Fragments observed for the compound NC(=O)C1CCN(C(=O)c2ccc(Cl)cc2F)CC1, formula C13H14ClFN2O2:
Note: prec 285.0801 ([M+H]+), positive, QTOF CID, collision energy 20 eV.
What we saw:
strong (>30%): 156.9855 240.0590 268.0538 285.0809
CCS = 236.0
